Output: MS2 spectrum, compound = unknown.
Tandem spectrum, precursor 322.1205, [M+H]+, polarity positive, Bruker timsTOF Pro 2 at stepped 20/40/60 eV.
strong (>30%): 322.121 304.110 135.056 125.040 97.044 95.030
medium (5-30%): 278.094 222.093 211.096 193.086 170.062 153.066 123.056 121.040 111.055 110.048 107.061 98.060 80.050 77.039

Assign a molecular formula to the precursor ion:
C15H17FN3O4+
Write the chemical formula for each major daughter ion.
304.110 C15H15FN3O3+; 153.066 C7H9N2O2+; 125.040 C7H6FO+; 107.061 C6H7N2+; 97.044 C6H6F+; 95.030 C6H4F+; 80.050 C5H6N+; 77.039 C6H5+
Assign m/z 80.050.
C5H6N+
Which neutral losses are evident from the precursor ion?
H2O (water) to 304.110
Give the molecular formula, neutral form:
C15H16FN3O4
Ring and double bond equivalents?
9
What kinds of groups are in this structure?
amide, benzene ring, pyrazole, aryl fluoride
Best-matching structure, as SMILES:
O=C(COc1ccccc1F)NC1COCC1Oc1cn[nH]c1
